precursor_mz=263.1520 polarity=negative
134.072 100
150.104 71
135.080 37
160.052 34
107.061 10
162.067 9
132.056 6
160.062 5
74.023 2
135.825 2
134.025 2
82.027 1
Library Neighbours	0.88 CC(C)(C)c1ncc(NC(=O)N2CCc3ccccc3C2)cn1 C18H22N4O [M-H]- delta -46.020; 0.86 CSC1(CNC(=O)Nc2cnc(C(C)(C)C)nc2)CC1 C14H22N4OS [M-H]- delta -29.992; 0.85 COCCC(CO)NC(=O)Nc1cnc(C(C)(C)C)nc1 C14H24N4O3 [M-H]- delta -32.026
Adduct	[M-H]-
Formula	C13H20N4O2
Fragments	160.052 C8H6N3O-; 150.104 C8H12N3-; 134.072 C7H8N3-
Rdbe	6
Smiles	CC(C)(C)c1ncc(NC(=O)N2CCOCC2)cn1
Name	N-(2-tert-butylpyrimidin-5-yl)morpholine-4-carboxamide
Instrument	Bruker timsTOF Pro 2
Collision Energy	60 eV
Ccs	171.1
